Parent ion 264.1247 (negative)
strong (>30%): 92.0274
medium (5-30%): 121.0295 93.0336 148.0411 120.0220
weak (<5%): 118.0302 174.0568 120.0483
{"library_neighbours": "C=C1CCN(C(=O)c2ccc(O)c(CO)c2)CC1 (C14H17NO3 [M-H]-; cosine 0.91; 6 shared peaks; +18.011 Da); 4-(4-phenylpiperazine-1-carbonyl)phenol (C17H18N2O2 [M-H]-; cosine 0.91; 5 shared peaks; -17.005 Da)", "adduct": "[M-H]-", "candidate_formulas": "C7H19N7O2S (-0.4 ppm), C14H19NO4 (+2.1 ppm), C11H20FNO5 (-2.2 ppm), C12H21F2NOS (+3.0 ppm), C9H20ClN5O2 (+5.4 ppm); 13 CHNOPSFCl formulas within 10 ppm", "formula": "C14H19NO4", "fragments": "148.0411 C8H6NO2-; 121.0295 C7H5O2-; 92.0274 C6H4O-", "smiles": "COc1ccc(C(=O)NC(C(=O)O)C(C)(C)C)cc1", "instrument": "Bruker timsTOF Pro 2", "collision_energy": "60 eV", "ccs": "168.8"}
